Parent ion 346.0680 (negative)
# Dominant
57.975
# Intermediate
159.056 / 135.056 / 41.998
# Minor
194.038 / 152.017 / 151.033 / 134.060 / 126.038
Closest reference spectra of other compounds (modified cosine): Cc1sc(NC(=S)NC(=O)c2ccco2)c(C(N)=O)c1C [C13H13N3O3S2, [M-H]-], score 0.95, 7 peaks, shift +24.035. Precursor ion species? [M-H]-. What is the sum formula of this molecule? C16H17N3O2S2. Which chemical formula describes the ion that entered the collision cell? C16H16N3O2S2-. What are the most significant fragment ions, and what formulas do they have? 151.033 C7H7N2S-; 134.060 C8H8NO-; 57.975 CNS-; 41.998 CNO-. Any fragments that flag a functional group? 41.998 = cyanate. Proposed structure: Cc1ccccc1C(=O)NC(=S)Nc1sc(C)c(C)c1C(N)=O. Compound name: 4,5-dimethyl-2-({[(2-methylbenzoyl)amino]carbothioyl}amino)-3-thiophenecarboxamide. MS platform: Orbitrap ID-X. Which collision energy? NCE 60%.
